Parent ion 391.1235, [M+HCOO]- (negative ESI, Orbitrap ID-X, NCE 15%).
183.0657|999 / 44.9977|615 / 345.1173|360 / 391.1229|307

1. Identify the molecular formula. C15H22O9
2. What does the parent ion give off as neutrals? CH2O2 (formic acid from the adduct) to 345.1173
3. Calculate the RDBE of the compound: 5
4. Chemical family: Prenol lipids / Terpene glycosides
5. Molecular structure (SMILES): OCC1=CC(O)C2C=COC(OC3OC(CO)C(O)C(O)C3O)C12
6. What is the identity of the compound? Aucubin
